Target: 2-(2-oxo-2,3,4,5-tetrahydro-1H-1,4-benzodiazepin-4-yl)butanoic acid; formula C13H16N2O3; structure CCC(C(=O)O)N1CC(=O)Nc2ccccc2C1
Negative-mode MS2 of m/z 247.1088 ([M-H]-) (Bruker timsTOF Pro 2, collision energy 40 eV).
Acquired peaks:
moderate, 5 to 30%: [112.040 [C5H6NO2-]; 117.044; 131.038 [C8H5NO-]; 131.060 [C8H7N2-]; 140.034 [C6H6NO3-]; 144.081 [C10H10N-]; 146.061 [C9H8NO-]; 161.073 [C9H9N2O-]]
intense, over 30%: [106.066 [C7H8N-]; 116.050 [C8H6N-]; 132.044 [C8H6NO-]; 133.076 [C8H9N2-]]
